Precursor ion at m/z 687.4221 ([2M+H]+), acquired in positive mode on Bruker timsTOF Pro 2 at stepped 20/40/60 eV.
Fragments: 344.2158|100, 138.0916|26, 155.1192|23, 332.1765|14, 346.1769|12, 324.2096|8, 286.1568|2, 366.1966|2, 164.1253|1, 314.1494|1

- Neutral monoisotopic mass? 343.2071
- What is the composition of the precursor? C34H55F4N6O4+
- Give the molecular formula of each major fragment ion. 155.1192 C8H15N2O+, 138.0916 C8H12NO+
- Which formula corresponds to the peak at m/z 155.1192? C8H15N2O+
- Suggest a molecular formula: C17H27F2N3O2
- Degrees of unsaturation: 5
- Groups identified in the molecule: lactam; urea; piperidine
- Deduced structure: CC(NC(=O)NC1CC(=O)N2CCCCC12)C1CCC(F)(F)CC1
